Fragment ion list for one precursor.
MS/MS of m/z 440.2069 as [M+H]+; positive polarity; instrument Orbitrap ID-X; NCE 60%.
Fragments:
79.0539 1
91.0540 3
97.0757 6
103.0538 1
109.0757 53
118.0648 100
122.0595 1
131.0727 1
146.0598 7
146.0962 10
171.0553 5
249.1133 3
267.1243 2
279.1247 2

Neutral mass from [M+H]+: 440.2069 - 1.0073 = 439.1996 Da.
The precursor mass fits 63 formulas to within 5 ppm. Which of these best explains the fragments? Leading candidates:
C21H26ClN9 -0.8 ppm, 100%
C20H30ClN5O4 +2.3 ppm, 99%
C19H30N5O5P +2.7 ppm, 99%
C26H25N5O2 -2.7 ppm, 100%
C17H27FN9O2P -3.0 ppm, 100%
Product-ion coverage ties C26H25N5O2 with C21H26ClN9; formula assigned as C26H25N5O2 (-2.7 ppm, RDBE 17).
Annotated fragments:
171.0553 C10H7N2O+, loss of C16H19N3O
146.0962 C10H12N+, loss of C16H14N4O2
146.0598 C9H8NO+, loss of C17H18N4O
118.0648 C8H8N+, loss of C18H18N4O2
97.0757 C5H9N2+, loss of C21H17N3O2
Correct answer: Cc1cc(C)n(-c2nc(-c3ccccc3)cc(=O)n2CC(=O)N2CCCc3ccccc32)n1 with formula C26H25N5O2
